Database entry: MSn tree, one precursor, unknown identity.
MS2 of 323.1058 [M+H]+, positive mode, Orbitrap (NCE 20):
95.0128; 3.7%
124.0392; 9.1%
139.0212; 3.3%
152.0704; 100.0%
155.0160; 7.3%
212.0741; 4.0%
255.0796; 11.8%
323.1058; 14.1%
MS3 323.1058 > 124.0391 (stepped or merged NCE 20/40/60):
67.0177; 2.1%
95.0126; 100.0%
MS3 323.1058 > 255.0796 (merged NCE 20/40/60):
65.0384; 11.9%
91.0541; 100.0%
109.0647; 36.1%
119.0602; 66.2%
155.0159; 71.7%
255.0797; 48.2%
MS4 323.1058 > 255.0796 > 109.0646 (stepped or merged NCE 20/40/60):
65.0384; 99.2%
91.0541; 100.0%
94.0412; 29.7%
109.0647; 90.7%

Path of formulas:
C15H19N2O4S+ -(C9H13NO2S)-> C6H6NO2+
C15H19N2O4S+ -(C4H4O)-> C11H15N2O3S+
1. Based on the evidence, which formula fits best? C15H18N2O4S
2. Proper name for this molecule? N-(3-{[(4-methylphenyl)sulfonyl]amino}propyl)-2-furamide
3. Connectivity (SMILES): c1cc(S(=O)(=O)NCCCNC(=O)c2ccco2)ccc1C
